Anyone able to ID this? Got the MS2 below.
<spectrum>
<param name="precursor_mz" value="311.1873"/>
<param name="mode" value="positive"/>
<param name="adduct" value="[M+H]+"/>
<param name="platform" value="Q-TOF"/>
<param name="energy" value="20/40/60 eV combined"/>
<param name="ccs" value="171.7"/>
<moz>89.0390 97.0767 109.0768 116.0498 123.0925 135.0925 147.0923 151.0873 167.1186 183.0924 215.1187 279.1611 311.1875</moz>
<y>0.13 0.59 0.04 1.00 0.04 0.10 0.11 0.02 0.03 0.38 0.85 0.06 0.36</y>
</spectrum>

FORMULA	C18H22N4O
SMILES	COC1CC(c2nc(C)c(C)[nH]2)N(Cc2ccc(C#N)cc2)C1
